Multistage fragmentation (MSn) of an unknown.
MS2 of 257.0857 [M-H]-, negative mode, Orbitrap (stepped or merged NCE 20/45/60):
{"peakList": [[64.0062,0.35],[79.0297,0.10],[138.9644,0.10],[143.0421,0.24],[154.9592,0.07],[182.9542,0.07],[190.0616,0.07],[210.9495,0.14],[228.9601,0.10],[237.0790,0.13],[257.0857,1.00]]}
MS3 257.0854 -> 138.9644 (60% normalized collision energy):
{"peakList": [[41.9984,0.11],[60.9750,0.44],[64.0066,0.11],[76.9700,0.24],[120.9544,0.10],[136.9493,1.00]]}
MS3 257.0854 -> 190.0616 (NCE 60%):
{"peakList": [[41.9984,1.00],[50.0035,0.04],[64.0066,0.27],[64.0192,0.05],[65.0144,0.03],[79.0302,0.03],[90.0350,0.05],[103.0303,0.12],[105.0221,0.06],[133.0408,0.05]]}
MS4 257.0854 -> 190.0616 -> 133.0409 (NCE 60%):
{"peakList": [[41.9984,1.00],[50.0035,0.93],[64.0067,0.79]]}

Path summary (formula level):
C10H11F2N4O2- -(CH3F2N)-> C9H8N3O2- -(C2H3NO)-> C7H5N2O-
Chemical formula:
C10H12F2N4O2
What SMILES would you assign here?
Cn1c(NCC(C)(F)F)c(C#N)c(=O)n(C)c1=O
